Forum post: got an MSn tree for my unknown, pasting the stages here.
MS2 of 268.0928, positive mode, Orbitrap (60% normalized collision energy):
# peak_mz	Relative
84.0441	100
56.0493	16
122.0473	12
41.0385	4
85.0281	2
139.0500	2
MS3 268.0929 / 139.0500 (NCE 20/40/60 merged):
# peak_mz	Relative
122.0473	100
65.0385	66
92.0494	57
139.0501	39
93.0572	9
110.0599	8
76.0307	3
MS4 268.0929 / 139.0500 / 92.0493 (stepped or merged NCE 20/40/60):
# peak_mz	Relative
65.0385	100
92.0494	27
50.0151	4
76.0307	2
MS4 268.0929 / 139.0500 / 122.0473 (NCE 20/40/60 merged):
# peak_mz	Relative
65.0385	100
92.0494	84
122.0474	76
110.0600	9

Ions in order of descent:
C11H14N3O5+, minus C5H7NO3 gives C6H7N2O2+, minus HNO2 gives C6H6N+
C11H14N3O5+, minus C5H7NO3 gives C6H7N2O2+, minus HO gives C6H6N2O+
1. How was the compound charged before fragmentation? [M+H]+
2. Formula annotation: C11H13N3O5
3. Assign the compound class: Carboxylic acids and derivatives / Amino acids, peptides, and analogues
4. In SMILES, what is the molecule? NC(CCC(=O)Nc1ccc([N+](=O)[O-])cc1)C(=O)O
